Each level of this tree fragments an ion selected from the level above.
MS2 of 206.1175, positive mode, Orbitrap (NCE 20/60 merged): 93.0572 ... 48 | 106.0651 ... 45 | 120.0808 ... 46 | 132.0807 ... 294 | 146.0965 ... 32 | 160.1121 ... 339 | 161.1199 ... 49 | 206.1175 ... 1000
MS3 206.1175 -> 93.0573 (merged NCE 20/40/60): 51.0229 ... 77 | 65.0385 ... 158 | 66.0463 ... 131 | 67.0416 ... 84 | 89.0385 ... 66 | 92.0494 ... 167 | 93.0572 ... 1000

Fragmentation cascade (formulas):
C12H16NO2+ -(C6H9O2)-> C6H7N+
Which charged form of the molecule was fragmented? [M+H]+
What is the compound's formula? C12H15NO2
Propose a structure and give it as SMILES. O=C(O)C1(c2cccnc2)CCCCC1
